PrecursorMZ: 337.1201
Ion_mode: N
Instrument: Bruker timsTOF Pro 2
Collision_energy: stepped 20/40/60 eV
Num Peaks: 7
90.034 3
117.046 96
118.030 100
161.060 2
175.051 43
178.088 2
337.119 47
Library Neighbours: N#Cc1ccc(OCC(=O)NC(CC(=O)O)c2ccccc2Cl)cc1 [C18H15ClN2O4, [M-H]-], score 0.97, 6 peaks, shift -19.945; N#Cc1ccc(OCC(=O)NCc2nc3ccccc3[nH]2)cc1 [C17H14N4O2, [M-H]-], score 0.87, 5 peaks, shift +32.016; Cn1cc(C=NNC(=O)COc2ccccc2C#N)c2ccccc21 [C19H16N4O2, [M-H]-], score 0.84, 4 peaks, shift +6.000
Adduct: [M-H]-
Formula: C19H18N2O4
Smiles: Cc1ccc(C(CC(=O)O)NC(=O)COc2ccc(C#N)cc2)cc1
